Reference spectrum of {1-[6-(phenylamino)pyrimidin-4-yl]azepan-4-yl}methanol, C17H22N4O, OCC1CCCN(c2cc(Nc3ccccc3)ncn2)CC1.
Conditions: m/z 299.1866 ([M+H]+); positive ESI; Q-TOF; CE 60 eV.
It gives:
INTENSE [> 30 %]: 143.0609 [C9H7N2+],171.0797,199.0984 [C11H11N4+]
MODERATE [5–30 %]: 77.0386 [C6H5+],93.0576 [C6H7N+],116.0501,119.0617 [C7H7N2+],145.0763 [C9H9N2+],170.0729 [C10H8N3+],185.0830 [C10H9N4+],211.0987 [C12H11N4+],213.1135 [C12H13N4+],225.1138 [C13H13N4+]
Ion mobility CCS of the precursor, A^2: 177.3
